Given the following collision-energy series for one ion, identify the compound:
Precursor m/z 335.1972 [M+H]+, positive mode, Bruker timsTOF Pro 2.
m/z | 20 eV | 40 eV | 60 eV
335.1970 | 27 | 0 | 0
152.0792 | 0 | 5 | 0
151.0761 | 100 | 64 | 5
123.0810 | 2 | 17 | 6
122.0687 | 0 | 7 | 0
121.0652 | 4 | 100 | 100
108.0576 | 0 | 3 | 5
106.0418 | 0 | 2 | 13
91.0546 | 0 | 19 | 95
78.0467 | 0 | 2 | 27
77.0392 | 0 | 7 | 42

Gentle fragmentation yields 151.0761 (C9H11O2+) as the main ion, while stronger fragmentation makes 121.0652 (C8H9O+) the main ion.
Formula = C18H26N2O4
Smiles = COc1ccc(OC)c(CN2CCN(C(=O)C3CCCO3)CC2)c1
